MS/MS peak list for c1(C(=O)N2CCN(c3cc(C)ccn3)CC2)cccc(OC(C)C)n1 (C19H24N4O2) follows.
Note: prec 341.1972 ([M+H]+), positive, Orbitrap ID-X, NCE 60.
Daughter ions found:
large:
165.0659 140.0341 135.0915 121.0394 112.0391
medium:
178.1342 110.0598 94.0285
